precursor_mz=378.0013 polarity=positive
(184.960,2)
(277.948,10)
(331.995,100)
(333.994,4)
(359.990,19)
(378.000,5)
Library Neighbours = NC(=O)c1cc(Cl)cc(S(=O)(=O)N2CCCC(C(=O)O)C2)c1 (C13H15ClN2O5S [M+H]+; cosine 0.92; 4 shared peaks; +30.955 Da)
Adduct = [M+H]+
Neutral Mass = 376.9933
Formula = C13H16BrNO5S
Neutral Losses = H2O (water) to 359.990, CH2O2 (formic acid (or H2O + CO)) to 331.995
Rdbe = 6
Smiles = COc1cc(Br)cc(S(=O)(=O)N2CCCC(C(=O)O)C2)c1
Instrument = Bruker timsTOF Pro 2
Collision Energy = 20 eV
Ccs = 172.9
